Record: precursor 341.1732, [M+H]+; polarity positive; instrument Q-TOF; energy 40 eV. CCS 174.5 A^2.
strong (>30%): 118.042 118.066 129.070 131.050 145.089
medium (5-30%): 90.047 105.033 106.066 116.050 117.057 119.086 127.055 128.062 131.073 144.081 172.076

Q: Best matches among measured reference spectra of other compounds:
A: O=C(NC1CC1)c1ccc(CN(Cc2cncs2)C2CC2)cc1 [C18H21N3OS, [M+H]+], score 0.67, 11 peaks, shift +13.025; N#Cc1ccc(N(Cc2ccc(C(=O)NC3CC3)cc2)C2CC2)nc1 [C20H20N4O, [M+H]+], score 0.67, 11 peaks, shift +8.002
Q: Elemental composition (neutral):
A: C17H20N6O2
Q: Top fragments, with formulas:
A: 172.076 C11H10NO+; 145.089 C10H11N+; 144.081 C10H10N+; 131.050 C9H7O+; 129.070 C10H9+; 128.062 C10H8+; 118.066 C8H8N+; 116.050 C8H6N+
Q: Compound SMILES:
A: O=C(NC1CC1)c1ccc(CN(C(=O)Cn2cnnn2)C2CC2)cc1
